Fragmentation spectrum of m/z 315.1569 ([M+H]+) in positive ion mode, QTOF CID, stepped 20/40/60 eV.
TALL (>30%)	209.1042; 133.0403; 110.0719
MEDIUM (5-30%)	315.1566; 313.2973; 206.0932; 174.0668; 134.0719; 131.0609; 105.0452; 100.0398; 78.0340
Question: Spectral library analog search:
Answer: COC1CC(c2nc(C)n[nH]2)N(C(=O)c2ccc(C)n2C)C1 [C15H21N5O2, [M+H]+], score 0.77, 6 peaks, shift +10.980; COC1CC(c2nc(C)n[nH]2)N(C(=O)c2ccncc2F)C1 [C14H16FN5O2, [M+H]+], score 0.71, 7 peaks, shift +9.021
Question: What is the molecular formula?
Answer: C15H18N6O2
Question: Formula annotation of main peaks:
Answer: 209.1042 C9H13N4O2+, 206.0932 C10H12N3O2+, 134.0719 C7H8N3+, 133.0403 C7H5N2O+, 110.0719 C5H8N3+, 105.0452 C6H5N2+, 100.0398 C4H6NO2+, 78.0340 C5H4N+
Question: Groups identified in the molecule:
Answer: amide; methoxy; nitrile; pyrrolidine
Question: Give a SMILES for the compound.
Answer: COC1CC(c2nc(C)n[nH]2)N(C(=O)c2cc(C#N)cn2C)C1
